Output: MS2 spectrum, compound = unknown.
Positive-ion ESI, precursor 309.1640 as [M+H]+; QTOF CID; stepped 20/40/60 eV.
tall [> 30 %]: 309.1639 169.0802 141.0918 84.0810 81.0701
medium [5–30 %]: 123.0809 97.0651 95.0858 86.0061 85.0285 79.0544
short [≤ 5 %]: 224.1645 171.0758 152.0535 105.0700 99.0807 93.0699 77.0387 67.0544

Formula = C16H24N2O2S
Smiles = O=C(CCC1CCCCO1)N1CCCCC1c1nccs1
